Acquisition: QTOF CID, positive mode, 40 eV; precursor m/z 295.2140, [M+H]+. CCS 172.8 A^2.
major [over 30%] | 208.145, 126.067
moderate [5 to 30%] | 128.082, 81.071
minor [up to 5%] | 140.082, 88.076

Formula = C15H26N4O2
Groups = amide
Smiles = CC(C)C(=O)NC1CCCCC1Cc1nn(C)c(=O)n1C
